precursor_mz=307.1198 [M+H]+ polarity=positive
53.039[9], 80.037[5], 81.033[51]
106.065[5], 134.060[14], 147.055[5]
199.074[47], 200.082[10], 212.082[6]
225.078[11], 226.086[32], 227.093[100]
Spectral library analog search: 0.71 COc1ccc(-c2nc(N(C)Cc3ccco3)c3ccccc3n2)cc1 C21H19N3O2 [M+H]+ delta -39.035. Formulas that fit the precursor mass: C15H19N2O3P (-2.6 ppm), C17H14N4O2 (+2.8 ppm), C9H18F4N4OS (-4.0 ppm); 25 CHNOPSFCl formulas within 5 ppm. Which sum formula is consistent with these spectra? C17H14N4O2. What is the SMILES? Oc1ccc(-c2cnc3ccc(NCc4ccco4)nn23)cc1. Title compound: IRAK inhibitor 2. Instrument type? Orbitrap ID-X. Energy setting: NCE 60.
